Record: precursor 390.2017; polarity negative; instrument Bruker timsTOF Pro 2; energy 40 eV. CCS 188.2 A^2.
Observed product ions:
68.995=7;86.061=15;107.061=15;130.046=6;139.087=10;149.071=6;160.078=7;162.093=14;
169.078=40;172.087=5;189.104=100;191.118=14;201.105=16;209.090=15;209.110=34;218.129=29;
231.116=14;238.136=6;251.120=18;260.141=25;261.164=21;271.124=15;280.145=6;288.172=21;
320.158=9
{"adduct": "[M-H]-", "formula": "C18H28F3N3O3", "smiles": "N1(C(=O)CCC)CCCC(C(=O)N2CC(NC(C)=O)CCC2C(F)(F)F)C1"}
